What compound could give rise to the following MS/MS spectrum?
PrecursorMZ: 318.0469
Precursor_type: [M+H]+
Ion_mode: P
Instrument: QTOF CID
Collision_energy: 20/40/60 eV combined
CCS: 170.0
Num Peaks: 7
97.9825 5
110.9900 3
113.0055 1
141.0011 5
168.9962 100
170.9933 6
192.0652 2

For [M+H]+ the neutral molecule weighs 318.0469 - 1.0073 = 317.0396.
Entry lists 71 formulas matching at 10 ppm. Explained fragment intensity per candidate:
C10H9F2N5O3S +0.7 ppm, 100%
C12H15NO5S2 +1.4 ppm, 100%
C7H10F3N5O4S -3.0 ppm, 100%
Tie-break: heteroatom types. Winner C12H15NO5S2 (+1.4 ppm, RDBE 6); runner-up C10H9F2N5O3S needs more element kinds.
Diagnostic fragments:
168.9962 C7H5O3S+, loss of C5H11NO2S
141.0011 C6H5O2S+, loss of C6H11NO3S
97.9825 C4H2OS+, loss of C8H14NO4S
Cleaved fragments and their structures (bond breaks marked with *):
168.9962 *C(=O)c1ccc(C(=O)OC)s1
141.0011 *c1ccc(C(=O)OC)s1
Assigned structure COC(=O)c1ccc(C(=O)N(C)C2CCS(=O)(=O)C2)s1; molecular formula C12H15NO5S2.
